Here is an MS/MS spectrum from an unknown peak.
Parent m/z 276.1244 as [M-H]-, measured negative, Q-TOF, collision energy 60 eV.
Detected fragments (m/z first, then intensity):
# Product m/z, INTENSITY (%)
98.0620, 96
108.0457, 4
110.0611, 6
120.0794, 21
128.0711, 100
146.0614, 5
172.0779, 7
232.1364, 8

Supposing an [M-H]- ion, M works out to 276.1244 + 1.0073 = 277.1317 Da.
10 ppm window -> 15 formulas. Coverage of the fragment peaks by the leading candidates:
C15H19NO4 +1.0 ppm, 100%
C8H19N7O2S -1.5 ppm, 98%
C10H20ClN5O2 +4.1 ppm, 98%
C9H20N5O3P +4.7 ppm, 100%
C8H16FN7O3 +6.5 ppm, 100%
Parsimony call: C15H19NO4 (+1.0 ppm, RDBE 7) beats C9H20N5O3P, which covers the fragments equally but needs more heteroatom kinds.
Fragment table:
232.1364 C14H18NO2-, loss of carbon dioxide (CO2)
172.0779 C11H10NO-, loss of C4H8O3
146.0614 C9H8NO-, loss of C6H10O3
128.0711 C6H10NO2-, loss of C9H8O2
110.0611 C6H8NO-, loss of C9H10O3
108.0457 C6H6NO-, loss of C9H12O3
98.0620 C5H8NO-, loss of C10H10O3
Annotation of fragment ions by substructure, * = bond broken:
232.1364 *c1cc(NC(=O)C2CCOCC2)c(C)cc1C
128.0711 *NC(=O)C1CCOCC1
Identification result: 2,4-dimethyl-5-(oxane-4-amido)benzoic acid (C15H19NO4) with SMILES Cc1cc(C)c(C(=O)O)cc1NC(=O)C1CCOCC1.
